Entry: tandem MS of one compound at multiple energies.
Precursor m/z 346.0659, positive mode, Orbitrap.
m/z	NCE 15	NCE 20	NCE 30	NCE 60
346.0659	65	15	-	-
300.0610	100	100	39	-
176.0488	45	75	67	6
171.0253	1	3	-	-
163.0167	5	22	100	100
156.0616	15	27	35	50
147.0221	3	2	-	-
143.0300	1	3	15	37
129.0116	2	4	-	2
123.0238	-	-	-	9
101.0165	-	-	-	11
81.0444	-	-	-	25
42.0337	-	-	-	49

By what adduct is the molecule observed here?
[M+H]+
Annotate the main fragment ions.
300.0610 C12H12F2N3O2S+; 176.0488 C5H10N3O2S+; 156.0616 C8H8F2N+; 143.0300 C7H5F2O+; 101.0165 C3H5N2S+; 81.0444 C4H5N2+; 42.0337 C2H4N+
Proposed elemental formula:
C13H13F2N3O4S
In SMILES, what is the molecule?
O=C(O)C(c1c(F)cccc1F)N(C)S(=O)(=O)c1cn(C)cn1
